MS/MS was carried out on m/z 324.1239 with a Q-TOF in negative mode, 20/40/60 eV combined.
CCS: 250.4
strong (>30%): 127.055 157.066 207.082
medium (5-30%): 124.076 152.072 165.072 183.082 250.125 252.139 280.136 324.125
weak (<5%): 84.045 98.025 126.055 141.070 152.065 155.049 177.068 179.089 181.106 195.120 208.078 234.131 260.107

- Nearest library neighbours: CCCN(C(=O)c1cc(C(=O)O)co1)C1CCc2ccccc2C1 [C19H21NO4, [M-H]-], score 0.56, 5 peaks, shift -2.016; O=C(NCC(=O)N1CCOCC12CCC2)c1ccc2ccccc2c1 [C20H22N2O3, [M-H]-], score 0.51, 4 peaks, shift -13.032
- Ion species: [M-H]-
- Monoisotopic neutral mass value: 325.1314
- Formula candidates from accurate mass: C19H19NO4 (-0.7 ppm), C7H19F4N7OS (+1.2 ppm), C11H24ClN5O2S (-8.4 ppm); 45 CHNOPSFCl formulas within 10 ppm
- Which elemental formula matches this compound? C19H19NO4
- Exercise: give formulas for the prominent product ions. 280.136 C18H18NO2-; 183.082 C13H11O-; 157.066 C11H9O-; 152.072 C8H10NO2-; 127.055 C10H7-
- What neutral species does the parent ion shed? CO2 (carbon dioxide) to 280.136
- Ring/double-bond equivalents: 11
- What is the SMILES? O=C(O)C1(C(=O)N2CC(OCc3cccc4ccccc34)C2)CC1
